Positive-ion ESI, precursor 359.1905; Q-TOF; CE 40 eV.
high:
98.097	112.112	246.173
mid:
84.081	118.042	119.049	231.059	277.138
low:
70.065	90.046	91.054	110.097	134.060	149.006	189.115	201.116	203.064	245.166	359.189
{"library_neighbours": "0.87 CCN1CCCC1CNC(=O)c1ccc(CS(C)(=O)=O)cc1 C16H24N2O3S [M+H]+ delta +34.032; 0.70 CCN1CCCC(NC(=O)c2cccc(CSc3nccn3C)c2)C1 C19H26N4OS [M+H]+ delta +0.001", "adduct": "[M+H]+", "formula": "C19H26N4OS", "smiles": "CCN1CCCC1CNC(=O)c1cccc(CSc2nccn2C)c1"}
